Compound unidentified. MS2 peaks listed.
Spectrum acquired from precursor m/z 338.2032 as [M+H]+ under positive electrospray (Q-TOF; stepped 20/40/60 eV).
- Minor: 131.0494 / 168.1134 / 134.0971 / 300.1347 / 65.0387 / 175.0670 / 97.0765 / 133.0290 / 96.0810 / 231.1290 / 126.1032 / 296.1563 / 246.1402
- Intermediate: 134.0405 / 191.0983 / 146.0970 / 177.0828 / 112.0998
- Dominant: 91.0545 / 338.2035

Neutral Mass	337.1954
Precursor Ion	C21H25FN3+
Fragments	191.0983 C11H12FN2+, 177.0828 C10H10FN2+, 146.0970 C10H12N+, 134.0971 C9H12N+, 134.0405 C8H5FN+, 112.0998 C6H12N2+, 91.0545 C7H7+
Formula	C21H24FN3
Smiles	c1ccc(F)c(C#N)c1CN1CCC(C)N(Cc2ccccc2)CC1
